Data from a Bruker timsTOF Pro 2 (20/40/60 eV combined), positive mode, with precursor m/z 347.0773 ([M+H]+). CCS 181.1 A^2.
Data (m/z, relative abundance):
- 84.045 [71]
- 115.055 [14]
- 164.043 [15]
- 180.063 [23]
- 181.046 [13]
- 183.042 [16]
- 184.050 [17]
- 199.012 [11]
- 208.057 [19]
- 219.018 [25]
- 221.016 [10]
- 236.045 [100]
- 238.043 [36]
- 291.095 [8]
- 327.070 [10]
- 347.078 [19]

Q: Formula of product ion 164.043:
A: C10H6F2+
Q: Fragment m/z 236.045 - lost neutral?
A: C5H5NO2
Q: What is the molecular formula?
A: C15H14ClF3N2O2
Q: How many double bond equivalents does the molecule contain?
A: 8
Q: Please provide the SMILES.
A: O=C1CCC(C(=O)NC2(c3cc(C(F)(F)F)ccc3Cl)CC2)N1
